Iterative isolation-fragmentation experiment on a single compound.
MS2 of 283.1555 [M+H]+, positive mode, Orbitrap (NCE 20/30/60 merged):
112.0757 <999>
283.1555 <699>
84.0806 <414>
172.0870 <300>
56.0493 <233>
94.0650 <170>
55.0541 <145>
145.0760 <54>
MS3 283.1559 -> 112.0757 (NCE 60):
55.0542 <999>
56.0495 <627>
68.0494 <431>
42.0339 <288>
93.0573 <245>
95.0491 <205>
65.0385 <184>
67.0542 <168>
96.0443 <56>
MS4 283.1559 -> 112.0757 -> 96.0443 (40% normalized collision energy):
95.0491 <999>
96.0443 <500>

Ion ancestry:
C16H19N4O+ -(C10H9N3)-> C6H10NO+ -(CH4)-> C5H6NO+
Formula	C16H18N4O
Smiles	n1cc(NC(=O)C2CCNCC2)cnc1-c1ccccc1
